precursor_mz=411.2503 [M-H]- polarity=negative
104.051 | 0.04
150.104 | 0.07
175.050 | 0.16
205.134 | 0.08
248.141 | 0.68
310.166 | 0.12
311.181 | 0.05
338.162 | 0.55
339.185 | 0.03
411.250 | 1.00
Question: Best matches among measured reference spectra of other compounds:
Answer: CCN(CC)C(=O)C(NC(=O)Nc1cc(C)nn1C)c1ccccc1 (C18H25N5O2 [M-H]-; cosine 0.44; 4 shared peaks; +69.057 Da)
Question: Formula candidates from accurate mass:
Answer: C17H32F4N6O (+0.5 ppm), C22H32N6O2 (-2.7 ppm), C19H41O7P (-3.4 ppm), C21H37ClN4O2 (-7.1 ppm), C15H34F2N8OS (+7.6 ppm); 55 CHNOPSFCl formulas within 10 ppm
Question: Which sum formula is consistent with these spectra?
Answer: C22H32N6O2
Question: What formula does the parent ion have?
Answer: C22H31N6O2-
Question: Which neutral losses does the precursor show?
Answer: C4H11N (diethylamine) to 338.162
Question: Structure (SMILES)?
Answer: CCN(CC)C(=O)C(NC(=O)NCCc1nnc2n1CCCCC2)c1ccccc1
Question: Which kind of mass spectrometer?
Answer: Bruker timsTOF Pro 2
Question: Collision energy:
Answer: stepped 20/40/60 eV
Question: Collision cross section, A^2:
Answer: 203.0
